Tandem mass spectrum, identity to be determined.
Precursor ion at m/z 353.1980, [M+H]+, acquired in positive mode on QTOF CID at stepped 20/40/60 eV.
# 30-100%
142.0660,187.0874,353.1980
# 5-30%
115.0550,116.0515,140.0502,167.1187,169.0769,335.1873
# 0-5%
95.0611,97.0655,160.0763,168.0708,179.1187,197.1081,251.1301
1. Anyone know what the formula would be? C20H24N4O2
2. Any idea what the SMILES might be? c1cccc2cc(CO)c(NCC3CCCOC3c3ccnn3C)nc12
